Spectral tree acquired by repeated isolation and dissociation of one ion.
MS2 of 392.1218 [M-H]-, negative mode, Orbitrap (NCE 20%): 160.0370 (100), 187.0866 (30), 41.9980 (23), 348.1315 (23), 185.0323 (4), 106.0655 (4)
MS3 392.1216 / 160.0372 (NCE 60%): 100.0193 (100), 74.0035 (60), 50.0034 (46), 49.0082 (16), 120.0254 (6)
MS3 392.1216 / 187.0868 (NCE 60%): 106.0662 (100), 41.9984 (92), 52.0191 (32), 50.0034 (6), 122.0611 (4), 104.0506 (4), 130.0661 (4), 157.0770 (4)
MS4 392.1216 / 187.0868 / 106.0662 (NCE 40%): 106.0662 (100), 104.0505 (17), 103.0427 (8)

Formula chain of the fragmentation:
C19H17F3N3O3-, minus C12H12N2O3 gives C7H5F3N-
C19H17F3N3O3-, minus C8H6F3NO2 gives C11H11N2O-, minus C4H3NO gives C7H8N-
Which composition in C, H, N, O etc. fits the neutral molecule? C19H18F3N3O3. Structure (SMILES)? c1(C(F)(F)F)ccccc1NC(=O)NCC1CN(c2ccc(C)cc2)C(=O)O1.
